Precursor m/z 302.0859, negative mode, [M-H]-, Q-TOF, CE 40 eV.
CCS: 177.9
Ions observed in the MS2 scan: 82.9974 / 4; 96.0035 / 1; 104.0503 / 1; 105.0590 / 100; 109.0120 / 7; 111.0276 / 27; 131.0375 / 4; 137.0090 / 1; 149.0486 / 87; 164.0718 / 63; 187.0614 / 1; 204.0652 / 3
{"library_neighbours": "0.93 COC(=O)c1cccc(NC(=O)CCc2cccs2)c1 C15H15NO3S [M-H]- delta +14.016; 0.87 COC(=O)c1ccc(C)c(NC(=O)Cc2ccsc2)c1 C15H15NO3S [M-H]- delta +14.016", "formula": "C16H17NO3S", "smiles": "O=C(CCc1cccs1)Nc1cc(C(=O)OC)ccc1C"}
